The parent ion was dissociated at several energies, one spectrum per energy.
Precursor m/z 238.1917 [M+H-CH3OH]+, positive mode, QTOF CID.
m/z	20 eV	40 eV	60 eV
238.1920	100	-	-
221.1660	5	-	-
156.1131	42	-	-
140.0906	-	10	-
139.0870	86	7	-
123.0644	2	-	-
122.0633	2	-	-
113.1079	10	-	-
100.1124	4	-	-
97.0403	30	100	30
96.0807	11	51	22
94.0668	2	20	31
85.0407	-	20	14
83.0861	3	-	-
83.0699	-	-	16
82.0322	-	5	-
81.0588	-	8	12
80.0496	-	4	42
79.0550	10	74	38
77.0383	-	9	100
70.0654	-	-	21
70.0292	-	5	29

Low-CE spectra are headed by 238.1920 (C13H24N3O+); high-CE spectra are headed by 77.0383 (C6H5+).
Interpreted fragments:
156.1131 C7H14N3O+, 139.0870 C7H11N2O+, 113.1079 C6H13N2+, 97.0403 C4H5N2O+, 96.0807 C6H10N+, 94.0668 C6H8N+, 85.0407 C3H5N2O+, 81.0588 C5H7N+
Candidate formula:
C14H27N3O2
Common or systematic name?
rac-(1R,5S)-1-amino-N-(2-ethyl-2-methoxybutyl)-3-azabicyclo[3.2.0]heptane-3-carboxamide
Q: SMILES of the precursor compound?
CCC(CC)(CNC(=O)N1CC2CCC2(N)C1)OC
